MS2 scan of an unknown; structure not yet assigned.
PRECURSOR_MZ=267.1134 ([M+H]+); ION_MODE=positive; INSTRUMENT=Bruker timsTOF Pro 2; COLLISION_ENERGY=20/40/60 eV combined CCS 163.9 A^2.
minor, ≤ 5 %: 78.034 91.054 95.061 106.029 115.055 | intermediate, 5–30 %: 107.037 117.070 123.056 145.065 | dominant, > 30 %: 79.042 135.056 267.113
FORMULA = C16H14N2O2
SMILES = O=C(NCCc1cc2ccccc2o1)c1ccncc1
